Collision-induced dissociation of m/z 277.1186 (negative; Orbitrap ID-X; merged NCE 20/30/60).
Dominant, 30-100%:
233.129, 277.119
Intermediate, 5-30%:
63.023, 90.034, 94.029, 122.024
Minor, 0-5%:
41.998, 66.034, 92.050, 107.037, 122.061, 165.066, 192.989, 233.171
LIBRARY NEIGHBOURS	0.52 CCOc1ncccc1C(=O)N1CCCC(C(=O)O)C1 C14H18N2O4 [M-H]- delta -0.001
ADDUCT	[M-H]-
FORMULA	C14H18N2O4
FRAGMENTS	233.129 C13H17N2O2-, 122.024 C6H4NO2-, 107.037 C6H5NO-, 94.029 C5H4NO-, 90.034 C6H4N-, 63.023 C5H3-
DIAGNOSTIC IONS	41.998 = cyanate
GROUPS	carboxylic acid, amide, methoxy, pyridine, piperidine
SMILES	COCc1cncc(C(=O)N2CCCC(C(=O)O)C2)c1
